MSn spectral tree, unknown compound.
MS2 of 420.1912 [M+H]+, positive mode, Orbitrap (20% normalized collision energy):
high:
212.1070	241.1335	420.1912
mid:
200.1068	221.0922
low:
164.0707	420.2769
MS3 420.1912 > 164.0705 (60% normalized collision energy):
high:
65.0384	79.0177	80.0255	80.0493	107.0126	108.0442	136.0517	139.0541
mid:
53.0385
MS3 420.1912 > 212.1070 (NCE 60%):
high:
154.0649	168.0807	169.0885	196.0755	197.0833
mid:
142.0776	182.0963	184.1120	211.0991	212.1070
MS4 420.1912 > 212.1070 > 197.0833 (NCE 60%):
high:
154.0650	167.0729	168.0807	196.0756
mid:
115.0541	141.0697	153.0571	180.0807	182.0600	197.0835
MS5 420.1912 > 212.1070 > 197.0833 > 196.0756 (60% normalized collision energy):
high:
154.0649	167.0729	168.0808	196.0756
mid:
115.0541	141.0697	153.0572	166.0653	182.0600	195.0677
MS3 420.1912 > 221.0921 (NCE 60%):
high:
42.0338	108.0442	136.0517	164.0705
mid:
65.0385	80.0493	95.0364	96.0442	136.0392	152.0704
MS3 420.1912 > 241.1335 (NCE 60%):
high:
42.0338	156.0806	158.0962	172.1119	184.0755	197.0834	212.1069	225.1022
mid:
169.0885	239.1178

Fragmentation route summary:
C24H26N3O4+ -(C15H16N2O2)-> C9H10NO2+
C24H26N3O4+ -(C10H12N2O3)-> C14H14NO+ -(CH3)-> C13H11NO+ -(H)-> C13H10NO+
C24H26N3O4+ -(C13H13NO)-> C11H13N2O3+
C24H26N3O4+ -(C9H9NO3)-> C15H17N2O+
formula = C24H25N3O4
smiles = Cc1cc(C)c2[nH]c3c(c(=O)c2c1)CN(CC(=O)Nc1ccc2c(c1)OCCO2)CC3
